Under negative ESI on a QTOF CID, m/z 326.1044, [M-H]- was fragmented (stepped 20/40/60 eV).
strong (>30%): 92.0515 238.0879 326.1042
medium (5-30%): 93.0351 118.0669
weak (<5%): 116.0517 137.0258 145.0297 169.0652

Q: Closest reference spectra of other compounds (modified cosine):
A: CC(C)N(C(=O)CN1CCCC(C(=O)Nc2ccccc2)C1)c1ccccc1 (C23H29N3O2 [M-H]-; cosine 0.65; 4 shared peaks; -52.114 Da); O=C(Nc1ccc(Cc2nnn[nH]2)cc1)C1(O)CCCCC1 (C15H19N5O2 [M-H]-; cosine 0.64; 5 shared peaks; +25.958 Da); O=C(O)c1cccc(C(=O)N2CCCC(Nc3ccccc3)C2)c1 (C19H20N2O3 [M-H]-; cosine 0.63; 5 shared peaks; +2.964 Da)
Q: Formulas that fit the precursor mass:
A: C9H19FN5O5P (+2.7 ppm), C18H17NO5 (+3.1 ppm), C16H14FN5O2 (-4.5 ppm); 48 CHNOPSFCl formulas within 10 ppm
Q: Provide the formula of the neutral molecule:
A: C18H17NO5
Q: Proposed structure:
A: c1(Oc2ccccc2C(=O)N2CCOC(C(=O)O)C2)ccccc1
Q: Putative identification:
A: 4-(2-phenoxybenzoyl)morpholine-2-carboxylic acid
